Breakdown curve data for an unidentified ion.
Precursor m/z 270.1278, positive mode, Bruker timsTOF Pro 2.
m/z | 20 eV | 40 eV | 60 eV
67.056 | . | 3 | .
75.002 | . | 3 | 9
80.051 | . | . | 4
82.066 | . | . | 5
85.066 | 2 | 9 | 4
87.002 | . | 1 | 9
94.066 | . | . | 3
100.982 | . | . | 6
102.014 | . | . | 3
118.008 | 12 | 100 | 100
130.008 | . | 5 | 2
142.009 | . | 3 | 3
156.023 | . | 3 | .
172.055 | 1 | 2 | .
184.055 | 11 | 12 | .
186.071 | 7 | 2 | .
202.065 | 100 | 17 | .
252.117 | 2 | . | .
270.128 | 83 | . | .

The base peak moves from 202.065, C7H12N3O2S+, at the lowest energy to 118.008, C2H4N3OS+, at the highest.
Selected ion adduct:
[M+H]+
Determine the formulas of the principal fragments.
202.065 C7H12N3O2S+, 184.055 C7H10N3OS+, 118.008 C2H4N3OS+
Neutral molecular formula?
C12H19N3O2S
What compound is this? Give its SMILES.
O=c1[nH]nc(SC2CCCC2)n1CC1CCCO1
